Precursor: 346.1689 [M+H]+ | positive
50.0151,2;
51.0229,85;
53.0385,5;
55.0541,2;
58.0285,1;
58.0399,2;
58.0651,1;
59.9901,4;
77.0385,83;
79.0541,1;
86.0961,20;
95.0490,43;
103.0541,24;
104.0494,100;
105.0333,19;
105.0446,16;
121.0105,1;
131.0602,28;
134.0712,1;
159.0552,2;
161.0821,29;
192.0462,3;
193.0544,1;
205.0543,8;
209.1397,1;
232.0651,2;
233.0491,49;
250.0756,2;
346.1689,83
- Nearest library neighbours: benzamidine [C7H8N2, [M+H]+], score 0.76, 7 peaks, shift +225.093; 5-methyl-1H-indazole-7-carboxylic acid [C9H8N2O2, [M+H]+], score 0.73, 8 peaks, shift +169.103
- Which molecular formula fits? C17H23N5OS
- What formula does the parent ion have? C17H24N5OS+
- Which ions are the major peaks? 233.0491 C10H9N4OS+; 104.0494 C7H6N+; 95.0490 C6H7O+; 77.0385 C6H5+; 51.0229 C4H3+
- Diagnostic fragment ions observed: 77.0385 = phenyl
- Predicted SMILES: O=C(CSc1nnc(-c2ccccc2)n1N)NC1CCCCC1C
- MS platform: Orbitrap ID-X, MSn scans merged into one pseudo-MS2
- Collision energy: merged NCE 20/40/45/60
